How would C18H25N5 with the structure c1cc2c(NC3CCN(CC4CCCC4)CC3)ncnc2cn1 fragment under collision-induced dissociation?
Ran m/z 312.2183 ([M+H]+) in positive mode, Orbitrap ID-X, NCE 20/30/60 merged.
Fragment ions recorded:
166.159 | 1.00 [C11H20N+]; 312.218 | 0.54 [C18H26N5+]; 98.096 | 0.37 [C6H12N+]; 55.054 | 0.33 [C4H7+]; 213.114 | 0.26 [C12H13N4+]; 84.080 | 0.11 [C5H10N+]; 83.085 | 0.10 [C6H11+]; 70.065 | 0.07 [C4H8N+]; 56.049 | 0.07 [C3H6N+]; 67.054 | 0.05 [C5H7+]; 185.082 | 0.05 [C10H9N4+]; 44.049 | 0.04 [C2H6N+]
